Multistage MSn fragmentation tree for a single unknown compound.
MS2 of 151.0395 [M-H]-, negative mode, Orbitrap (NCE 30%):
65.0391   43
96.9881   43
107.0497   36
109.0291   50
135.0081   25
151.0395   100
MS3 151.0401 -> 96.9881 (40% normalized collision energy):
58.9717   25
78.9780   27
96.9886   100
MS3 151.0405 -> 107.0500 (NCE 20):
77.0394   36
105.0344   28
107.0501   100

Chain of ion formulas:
C8H7O3- -(CO2)-> C7H7O-
{"formula": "C8H8O3", "smiles": "O=C(O)C(O)c1ccccc1", "name": "mandelic acid", "reported_from": "Pisolithus tinctorius, Pisolithus arhizus, among others"}
